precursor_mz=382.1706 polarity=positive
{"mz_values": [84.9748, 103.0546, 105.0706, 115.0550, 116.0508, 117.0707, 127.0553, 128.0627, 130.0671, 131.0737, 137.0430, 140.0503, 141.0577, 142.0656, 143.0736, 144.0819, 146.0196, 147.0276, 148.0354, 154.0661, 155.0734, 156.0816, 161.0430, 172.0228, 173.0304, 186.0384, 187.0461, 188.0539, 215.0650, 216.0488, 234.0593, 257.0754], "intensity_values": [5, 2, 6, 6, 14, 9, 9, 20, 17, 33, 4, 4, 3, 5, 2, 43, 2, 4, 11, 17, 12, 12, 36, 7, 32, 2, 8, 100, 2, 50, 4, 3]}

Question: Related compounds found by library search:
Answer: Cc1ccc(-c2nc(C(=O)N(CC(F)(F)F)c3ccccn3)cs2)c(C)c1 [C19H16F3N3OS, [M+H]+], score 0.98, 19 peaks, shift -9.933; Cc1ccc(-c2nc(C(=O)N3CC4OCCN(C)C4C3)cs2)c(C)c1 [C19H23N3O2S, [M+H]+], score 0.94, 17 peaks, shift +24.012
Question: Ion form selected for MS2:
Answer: [M+H]+
Question: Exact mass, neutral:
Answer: 381.1623
Question: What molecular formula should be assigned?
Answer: C20H23N5OS
Question: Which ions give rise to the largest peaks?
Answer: 216.0488 C12H10NOS+, 188.0539 C11H10NS+, 173.0304 C10H7NS+
Question: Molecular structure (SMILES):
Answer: Cc1ccc(-c2nc(C(=O)N3CCCC(Cn4ccnn4)C3)cs2)c(C)c1
Question: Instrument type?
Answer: Bruker timsTOF Pro 2
Question: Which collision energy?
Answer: 60 eV
Question: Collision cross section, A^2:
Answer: 188.2
